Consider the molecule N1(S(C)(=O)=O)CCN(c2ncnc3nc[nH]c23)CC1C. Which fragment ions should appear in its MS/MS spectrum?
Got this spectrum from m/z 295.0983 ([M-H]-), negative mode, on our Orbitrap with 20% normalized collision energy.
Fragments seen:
* 93.9960:9
* 217.1193:19
* 295.0967:100
